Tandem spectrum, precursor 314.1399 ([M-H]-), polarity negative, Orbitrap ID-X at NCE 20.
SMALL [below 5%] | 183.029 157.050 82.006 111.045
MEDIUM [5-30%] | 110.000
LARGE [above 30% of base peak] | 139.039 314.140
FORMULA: C18H21NO4
NAME: N-(4-butylphenyl)-5-ethoxy-4-oxo-4H-pyran-2-carboxamide
SMILES: CCCCc1ccc(NC(=O)c2cc(=O)c(OCC)co2)cc1
